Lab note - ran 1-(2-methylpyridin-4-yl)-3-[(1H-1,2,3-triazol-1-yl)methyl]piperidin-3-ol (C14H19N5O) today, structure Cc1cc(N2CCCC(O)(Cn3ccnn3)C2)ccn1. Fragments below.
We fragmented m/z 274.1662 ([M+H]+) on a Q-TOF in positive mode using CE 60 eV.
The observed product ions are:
121.076 / 100 (C7H9N2+) | 93.058 / 56 (C6H7N+) | 94.065 / 19 (C6H8N+) | 135.092 / 18 (C8H11N2+) | 189.139 / 18 (C12H17N2+) | 133.076 / 17 (C8H9N2+) | 107.073 / 15 | 108.078 / 13 | 147.092 / 12 (C9H11N2+) | 92.050 / 10 (C6H6N+) | 120.081 / 9 (C8H10N+) | 109.076 / 8 (C6H9N2+) | 119.061 / 3 (C7H7N2+) | 161.108 / 3 (C10H13N2+) | 80.050 / 3 (C5H6N+) | 145.076 / 2 (C9H9N2+)
